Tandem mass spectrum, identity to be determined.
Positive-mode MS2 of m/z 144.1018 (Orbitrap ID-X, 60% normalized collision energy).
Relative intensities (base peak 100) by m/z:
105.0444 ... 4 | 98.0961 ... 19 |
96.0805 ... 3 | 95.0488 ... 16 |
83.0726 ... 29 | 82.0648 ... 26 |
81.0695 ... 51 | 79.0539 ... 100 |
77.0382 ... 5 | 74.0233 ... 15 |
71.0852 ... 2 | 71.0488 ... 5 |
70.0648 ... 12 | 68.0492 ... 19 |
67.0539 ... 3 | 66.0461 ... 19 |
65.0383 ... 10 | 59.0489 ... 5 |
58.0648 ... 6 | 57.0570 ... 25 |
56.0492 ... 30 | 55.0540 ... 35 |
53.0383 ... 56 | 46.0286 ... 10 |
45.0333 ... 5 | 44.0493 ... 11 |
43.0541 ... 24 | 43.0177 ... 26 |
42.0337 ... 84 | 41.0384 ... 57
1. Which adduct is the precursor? [M+H]+
2. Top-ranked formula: C7H13NO2
3. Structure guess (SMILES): CC(C1CC1)C(N)C(=O)O
4. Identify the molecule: C7H13NO2
